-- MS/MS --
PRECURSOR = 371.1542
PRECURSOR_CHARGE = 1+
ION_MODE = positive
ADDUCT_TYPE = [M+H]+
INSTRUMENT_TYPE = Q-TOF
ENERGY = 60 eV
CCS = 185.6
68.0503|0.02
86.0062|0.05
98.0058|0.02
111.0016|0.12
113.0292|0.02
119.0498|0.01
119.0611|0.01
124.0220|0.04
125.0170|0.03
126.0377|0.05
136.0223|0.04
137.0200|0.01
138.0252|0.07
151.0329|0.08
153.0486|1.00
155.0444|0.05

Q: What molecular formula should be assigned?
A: C19H22N4O2S
Q: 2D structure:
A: O=C(NC1CC1)c1cccc(CNC(=O)C2CCCN2c2nccs2)c1
